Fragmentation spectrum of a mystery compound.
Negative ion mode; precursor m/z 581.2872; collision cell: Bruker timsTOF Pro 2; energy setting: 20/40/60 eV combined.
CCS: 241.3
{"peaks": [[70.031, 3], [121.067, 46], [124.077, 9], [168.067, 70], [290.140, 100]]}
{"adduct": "[2M-H]-", "precursor_ion": "C32H41N2O8-", "fragments": "290.140 C16H20NO4-; 168.067 C8H10NO3-; 121.067 C8H9O-", "formula": "C16H21NO4", "groups": "carboxylic acid; amide; benzene ring; pyrrolidine", "smiles": "Cc1cccc(OCCC(=O)N2CCC(C(=O)O)C2)c1C"}
